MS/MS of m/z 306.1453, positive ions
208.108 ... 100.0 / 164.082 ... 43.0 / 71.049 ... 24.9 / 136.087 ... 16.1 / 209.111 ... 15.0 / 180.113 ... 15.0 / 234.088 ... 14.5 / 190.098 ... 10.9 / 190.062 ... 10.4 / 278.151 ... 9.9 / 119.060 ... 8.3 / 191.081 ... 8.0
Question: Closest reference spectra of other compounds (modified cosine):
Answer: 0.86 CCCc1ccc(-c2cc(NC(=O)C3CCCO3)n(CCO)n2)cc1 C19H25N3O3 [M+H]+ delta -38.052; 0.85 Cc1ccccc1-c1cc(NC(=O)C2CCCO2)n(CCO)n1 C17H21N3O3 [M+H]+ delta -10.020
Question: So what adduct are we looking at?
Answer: [M+H]+
Question: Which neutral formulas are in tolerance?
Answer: C7H21ClFN7O3 (+0.6 ppm), C10H22F3N3O2S (-1.5 ppm), C15H19N3O4 (+1.5 ppm), C9H20N7O3P (+4.9 ppm); 26 CHNOPSFCl formulas within 10 ppm
Question: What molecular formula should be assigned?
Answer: C15H19N3O4
Question: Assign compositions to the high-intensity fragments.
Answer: 208.108 C10H14N3O2+, 164.082 C8H10N3O+, 71.049 C4H7O+
Question: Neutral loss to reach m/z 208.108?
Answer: C5H6O2
Question: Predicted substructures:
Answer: amide, alcohol, furan, pyrazole
Question: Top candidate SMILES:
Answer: Cc1occc1-c1cc(NC(=O)C2CCCO2)n(CCO)n1
Question: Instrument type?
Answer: Bruker timsTOF Pro 2
Question: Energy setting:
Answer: 40 eV
Question: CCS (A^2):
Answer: 173.7
